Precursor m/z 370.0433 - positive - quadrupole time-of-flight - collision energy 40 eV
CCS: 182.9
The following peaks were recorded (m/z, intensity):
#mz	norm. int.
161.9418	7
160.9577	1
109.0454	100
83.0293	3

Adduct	[M+H]+
Formula	C15H13ClFN3O3S
Groups	amide; lactam; benzene ring; aryl fluoride; aryl chloride
Smiles	O=C(NC1CCN(Cc2ccc(F)cc2)C1=O)c1snc(O)c1Cl
Name	4-chloro-N-{1-[(4-fluorophenyl)methyl]-2-oxopyrrolidin-3-yl}-3-hydroxy-1,2-thiazole-5-carboxamide
